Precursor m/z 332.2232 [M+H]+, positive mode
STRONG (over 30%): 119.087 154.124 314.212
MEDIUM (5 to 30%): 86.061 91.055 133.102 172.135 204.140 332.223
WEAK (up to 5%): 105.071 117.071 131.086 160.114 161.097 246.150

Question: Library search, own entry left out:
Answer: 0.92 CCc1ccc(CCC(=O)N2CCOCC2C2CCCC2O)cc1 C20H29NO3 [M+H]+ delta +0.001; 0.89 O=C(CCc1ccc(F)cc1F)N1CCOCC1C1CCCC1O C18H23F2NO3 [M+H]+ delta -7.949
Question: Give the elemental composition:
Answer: C20H29NO3
Question: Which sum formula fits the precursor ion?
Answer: C20H30NO3+
Question: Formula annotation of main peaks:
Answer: 314.212 C20H28NO2+, 204.140 C13H18NO+, 172.135 C9H18NO2+, 154.124 C9H16NO+, 133.102 C10H13+, 119.087 C9H11+, 91.055 C7H7+, 86.061 C4H8NO+
Question: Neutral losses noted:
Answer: H2O (water) to 314.212
Question: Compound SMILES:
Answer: Cc1cc(C)cc(CCC(=O)N2CCOCC2C2CCCC2O)c1
Question: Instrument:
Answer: Bruker timsTOF Pro 2
Question: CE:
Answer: stepped 20/40/60 eV
